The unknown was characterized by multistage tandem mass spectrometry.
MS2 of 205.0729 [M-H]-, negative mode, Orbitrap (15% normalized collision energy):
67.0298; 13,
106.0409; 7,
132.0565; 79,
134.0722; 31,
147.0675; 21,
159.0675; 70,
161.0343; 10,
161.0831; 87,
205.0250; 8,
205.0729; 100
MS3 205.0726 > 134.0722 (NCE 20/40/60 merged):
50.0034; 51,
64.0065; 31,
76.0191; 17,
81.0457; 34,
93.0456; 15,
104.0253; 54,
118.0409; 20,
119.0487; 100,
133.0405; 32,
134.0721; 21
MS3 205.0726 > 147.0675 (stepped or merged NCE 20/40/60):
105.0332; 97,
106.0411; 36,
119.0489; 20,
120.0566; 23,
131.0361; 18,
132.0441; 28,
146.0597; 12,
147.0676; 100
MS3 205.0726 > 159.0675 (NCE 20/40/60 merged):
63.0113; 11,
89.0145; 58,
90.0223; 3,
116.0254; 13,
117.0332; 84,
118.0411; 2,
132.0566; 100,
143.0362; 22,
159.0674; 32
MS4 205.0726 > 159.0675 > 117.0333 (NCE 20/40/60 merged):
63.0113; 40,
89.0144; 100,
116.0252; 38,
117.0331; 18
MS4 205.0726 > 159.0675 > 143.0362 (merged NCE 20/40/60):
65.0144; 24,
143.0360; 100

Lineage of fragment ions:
C9H9N4O2- -(C2H2O2)-> C7H7N4-
C9H9N4O2- -(CH2O2)-> C8H7N4- -(C2H4N)-> C6H3N3-
C9H9N4O2- -(CH2O2)-> C8H7N4- -(CH4)-> C7H3N4-
Chemical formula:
C9H10N4O2
What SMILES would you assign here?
Cn1cc(-c2ccn(CC(=O)O)n2)cn1
